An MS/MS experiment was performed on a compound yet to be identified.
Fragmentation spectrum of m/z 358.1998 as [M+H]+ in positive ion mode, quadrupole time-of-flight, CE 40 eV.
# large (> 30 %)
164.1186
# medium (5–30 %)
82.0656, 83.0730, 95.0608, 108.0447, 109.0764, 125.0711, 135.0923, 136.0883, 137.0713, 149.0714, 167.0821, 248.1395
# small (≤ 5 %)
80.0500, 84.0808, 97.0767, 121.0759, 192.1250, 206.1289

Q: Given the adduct [M+H]+, what is the neutral mass? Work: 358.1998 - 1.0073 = 357.1925 Da.
A 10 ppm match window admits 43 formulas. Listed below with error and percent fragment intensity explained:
C14H24FN7O3 +0.2 ppm, 100%
C15H28N5O3P -1.3 ppm, 100%
C17H23N7O2 +3.4 ppm, 100%
Result: C17H23N7O2 (+3.4 ppm, RDBE 10). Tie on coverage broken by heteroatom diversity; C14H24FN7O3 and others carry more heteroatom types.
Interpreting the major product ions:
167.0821 C8H11N2O2+, loss of C9H13N5
164.1186 C9H14N3+, loss of C8H10N4O2
125.0711 C6H9N2O+, loss of C11H15N5O
95.0608 C5H7N2+, loss of C12H17N5O2
82.0656 C5H8N+, loss of C12H16N6O2
Compound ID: N-{[4-({1-[(1-cyclopropyl-1H-1,2,3,4-tetrazol-5-yl)methyl]pyrrolidin-3-yl}oxy)pyridin-2-yl]methyl}acetamide; molecular formula C17H23N7O2; SMILES CC(=O)NCc1cc(OC2CCN(Cc3nnnn3C3CC3)C2)ccn1
